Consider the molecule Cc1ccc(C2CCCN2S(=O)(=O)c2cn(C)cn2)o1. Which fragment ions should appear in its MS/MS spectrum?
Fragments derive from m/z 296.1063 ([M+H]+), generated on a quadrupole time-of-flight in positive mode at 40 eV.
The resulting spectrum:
145.0067 100
115.0555 34
81.0447 17
147.0055 11
86.0049 10
117.0703 10
101.0161 9
105.0695 9
129.0135 9
150.1036 9
91.0525 8
113.0179 8
117.0725 8
92.0582 7
120.0582 7
135.0816 7
115.0616 6
131.0271 6
115.0510 6
133.0665 6
